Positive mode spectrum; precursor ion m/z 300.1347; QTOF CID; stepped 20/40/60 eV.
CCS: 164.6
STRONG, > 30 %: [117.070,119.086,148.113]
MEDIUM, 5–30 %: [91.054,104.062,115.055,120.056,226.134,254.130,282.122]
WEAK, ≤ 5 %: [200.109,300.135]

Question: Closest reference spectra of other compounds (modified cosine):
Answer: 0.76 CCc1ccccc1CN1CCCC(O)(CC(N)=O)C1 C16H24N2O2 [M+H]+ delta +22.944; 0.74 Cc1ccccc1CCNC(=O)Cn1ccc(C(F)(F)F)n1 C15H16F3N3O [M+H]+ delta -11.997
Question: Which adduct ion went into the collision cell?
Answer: [M+H]+
Question: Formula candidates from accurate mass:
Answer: C8H19ClFN7O2 (+0.5 ppm), C16H17N3O3 (+1.4 ppm), C16H17F4N (-7.7 ppm), C9H22FN5OS2 (+8.2 ppm), C9H22N3O6P (+9.4 ppm); 32 CHNOPSFCl formulas within 10 ppm
Question: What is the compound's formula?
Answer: C16H17N3O3
Question: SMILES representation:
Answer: Cc1ccc(C)c(CN(C)C(=O)c2cnc(C(=O)O)cn2)c1
Question: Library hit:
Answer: 5-{[(2,5-dimethylphenyl)methyl](methyl)carbamoyl}pyrazine-2-carboxylic acid
